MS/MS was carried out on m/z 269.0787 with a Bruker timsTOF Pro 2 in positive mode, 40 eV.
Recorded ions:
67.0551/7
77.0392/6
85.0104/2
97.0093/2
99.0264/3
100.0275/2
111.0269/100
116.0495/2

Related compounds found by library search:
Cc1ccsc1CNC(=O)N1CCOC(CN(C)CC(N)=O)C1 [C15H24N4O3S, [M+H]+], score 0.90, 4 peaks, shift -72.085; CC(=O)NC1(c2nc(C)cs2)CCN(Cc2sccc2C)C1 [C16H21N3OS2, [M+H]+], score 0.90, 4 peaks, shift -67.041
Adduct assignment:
[M+H-H2O]+
Which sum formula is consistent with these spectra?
C12H18N2O2S2
Peak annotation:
111.0269 C6H7S+, 99.0264 C5H7S+, 67.0551 C5H7+
Molecular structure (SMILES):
Cc1ccsc1CNC(=O)NCC1(O)CCSC1
